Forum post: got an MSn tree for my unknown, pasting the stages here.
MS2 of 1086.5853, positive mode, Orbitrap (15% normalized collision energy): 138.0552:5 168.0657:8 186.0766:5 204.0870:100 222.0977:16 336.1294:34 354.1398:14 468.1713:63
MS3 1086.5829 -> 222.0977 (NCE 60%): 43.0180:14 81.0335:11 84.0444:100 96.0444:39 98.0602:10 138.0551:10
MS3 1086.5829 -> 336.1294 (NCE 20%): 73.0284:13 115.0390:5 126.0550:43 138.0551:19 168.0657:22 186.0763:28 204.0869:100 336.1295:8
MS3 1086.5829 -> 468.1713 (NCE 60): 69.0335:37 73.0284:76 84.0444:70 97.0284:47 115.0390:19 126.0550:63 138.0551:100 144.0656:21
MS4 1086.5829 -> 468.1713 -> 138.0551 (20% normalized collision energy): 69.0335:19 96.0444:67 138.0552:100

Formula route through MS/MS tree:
C54H88NO21+ -(C36H58O8)-> C18H30NO13+
What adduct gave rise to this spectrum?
[M+H]+
Elemental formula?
C54H87NO21
Q: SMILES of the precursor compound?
C1CC(C)(C)CC2C3=CCC4C5(C)CCC(OC6OC(COC7OCC(O)C(O)C7OC7OCC(O)C(O)C7O)C(O)C(O)C6NC(C)=O)C(C)(C)C5CCC4(C)C3(C)CCC12C(=O)OC1OC(CO)C(O)C(O)C1O
